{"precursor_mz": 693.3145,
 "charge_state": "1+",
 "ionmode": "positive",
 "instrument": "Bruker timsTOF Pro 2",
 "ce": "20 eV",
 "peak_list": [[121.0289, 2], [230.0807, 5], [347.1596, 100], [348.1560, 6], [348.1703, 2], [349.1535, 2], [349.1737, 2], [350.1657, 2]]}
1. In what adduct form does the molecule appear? [2M+H]+
2. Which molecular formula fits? C18H22N2O5
3. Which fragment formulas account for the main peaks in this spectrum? 347.1596 C18H23N2O5+; 230.0807 C13H12NO3+
4. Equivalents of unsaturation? 9
5. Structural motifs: ester; amide; methoxy; benzene ring
6. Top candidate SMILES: COC(=O)CCN(C)C(=O)c1ccc(OCc2c(C)noc2C)cc1
